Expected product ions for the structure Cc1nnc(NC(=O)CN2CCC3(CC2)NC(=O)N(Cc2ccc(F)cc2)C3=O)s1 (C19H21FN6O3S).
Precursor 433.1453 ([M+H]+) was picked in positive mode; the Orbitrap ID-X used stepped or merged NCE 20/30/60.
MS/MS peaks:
BIG PEAKS (above 30% of base peak) | 109.0448 [C7H6F+],290.1300 [C15H17FN3O2+],433.1446 [C19H22FN6O3S+]
MID-SIZE PEAKS (5-30%) | 70.0651 [C4H8N+]
SMALL PEAKS (below 5%) | 116.0274 [C3H6N3S+],194.0925 [C9H12N3O2+]
